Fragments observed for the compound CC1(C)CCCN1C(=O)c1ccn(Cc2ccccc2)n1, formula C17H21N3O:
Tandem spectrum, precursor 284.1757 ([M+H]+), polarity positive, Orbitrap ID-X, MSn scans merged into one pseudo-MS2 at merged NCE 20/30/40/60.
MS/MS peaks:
55.0541 : 0.049 C4H7+
65.0385 : 0.073 C5H5+
91.0541 : 1.000 C7H7+
185.0710 : 0.114 C11H9N2O+
202.0977 : 0.113 C11H12N3O+
214.0979 : 0.057 C12H12N3O+
284.1763 : 0.511 C17H22N3O+
